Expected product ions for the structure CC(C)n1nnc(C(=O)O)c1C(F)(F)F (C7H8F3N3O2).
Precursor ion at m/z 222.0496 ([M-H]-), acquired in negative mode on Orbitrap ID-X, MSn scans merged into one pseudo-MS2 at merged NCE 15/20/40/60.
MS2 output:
* (50.003,4)
* (57.014,3)
* (63.024,3)
* (68.996,93) (CF3-)
* (80.050,24)
* (88.000,13)
* (90.035,8)
* (92.995,3)
* (106.999,22)
* (108.007,11)
* (109.002,52)
* (110.041,47)
* (130.047,15)
* (136.013,76) (C3HF3N3-)
* (178.060,100) (C6H7F3N3-)
* (222.049,3) (C7H7F3N3O2-)
